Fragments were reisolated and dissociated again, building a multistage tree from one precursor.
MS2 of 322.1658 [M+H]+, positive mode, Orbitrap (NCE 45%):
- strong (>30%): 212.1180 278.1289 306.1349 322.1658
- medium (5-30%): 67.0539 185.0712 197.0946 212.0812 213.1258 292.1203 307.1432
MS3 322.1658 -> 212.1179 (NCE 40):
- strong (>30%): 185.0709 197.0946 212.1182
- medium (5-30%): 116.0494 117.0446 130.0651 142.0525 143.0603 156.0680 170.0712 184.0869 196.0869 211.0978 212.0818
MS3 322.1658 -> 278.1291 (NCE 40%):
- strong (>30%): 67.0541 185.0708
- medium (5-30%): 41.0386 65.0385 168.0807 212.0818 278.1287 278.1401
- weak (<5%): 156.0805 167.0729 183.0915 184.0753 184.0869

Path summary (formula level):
C18H20N5O+ -(C5H6N2O)-> C13H14N3+
C18H20N5O+ -(CH4N2)-> C17H16N3O+
FORMULA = C18H19N5O
SMILES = Cc1ccc(Oc2ccc(Nc3cc(C(C)C)ncn3)cc2)nn1
